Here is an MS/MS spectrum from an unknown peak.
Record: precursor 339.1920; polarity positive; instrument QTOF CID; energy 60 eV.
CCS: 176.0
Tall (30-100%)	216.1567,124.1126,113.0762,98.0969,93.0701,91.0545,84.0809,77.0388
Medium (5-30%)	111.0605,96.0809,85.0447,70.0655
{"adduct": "[M+H]+", "neutral_mass": "338.1840", "fragments": "113.0762 C7H10F+; 98.0969 C6H12N+; 93.0701 C7H9+; 91.0545 C7H7+; 84.0809 C5H10N+", "formula": "C15H28F2N2O2S", "smiles": "CCS(=O)(=O)N(C)C1CCN(CC2CCC(F)(F)CC2)CC1"}
